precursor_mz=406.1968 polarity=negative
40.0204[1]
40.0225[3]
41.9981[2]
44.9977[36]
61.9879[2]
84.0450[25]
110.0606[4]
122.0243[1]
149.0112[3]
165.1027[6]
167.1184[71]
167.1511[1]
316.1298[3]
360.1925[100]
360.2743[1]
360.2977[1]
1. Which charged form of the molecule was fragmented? [M+HCOO]-
2. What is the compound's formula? C19H27N3O4
3. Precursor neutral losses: CH2O2 (formic acid from the adduct) to 360.1925
4. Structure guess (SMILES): CCOc1cc(NC(=O)N2CCC(NC(=O)C3CC3)CC2)ccc1OC
5. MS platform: Orbitrap ID-X
6. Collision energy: stepped or merged NCE 15/20/60
